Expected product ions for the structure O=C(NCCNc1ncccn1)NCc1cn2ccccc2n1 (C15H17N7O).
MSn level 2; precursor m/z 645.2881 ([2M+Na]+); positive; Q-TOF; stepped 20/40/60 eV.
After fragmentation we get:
mz <- c(161.080, 196.048, 196.053, 334.138)
height <- c(2.7, 10.8, 3.8, 100.0)
